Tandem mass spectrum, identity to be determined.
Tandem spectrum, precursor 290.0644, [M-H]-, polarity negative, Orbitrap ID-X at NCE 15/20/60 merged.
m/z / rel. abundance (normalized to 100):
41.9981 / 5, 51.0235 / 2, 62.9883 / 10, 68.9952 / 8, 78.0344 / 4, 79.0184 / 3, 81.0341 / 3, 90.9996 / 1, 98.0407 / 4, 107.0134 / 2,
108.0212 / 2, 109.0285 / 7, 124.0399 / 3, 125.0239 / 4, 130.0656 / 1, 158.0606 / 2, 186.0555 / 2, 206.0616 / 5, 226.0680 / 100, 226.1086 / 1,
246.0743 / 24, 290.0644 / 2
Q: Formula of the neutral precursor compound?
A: C12H12F3NO4
Q: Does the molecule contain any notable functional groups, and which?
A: carboxylic acid; amide; pyrrolidine; furan; trifluoromethyl
Q: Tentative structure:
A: Cc1ccc(C(=O)N2CCC(C(=O)O)(C(F)(F)F)C2)o1
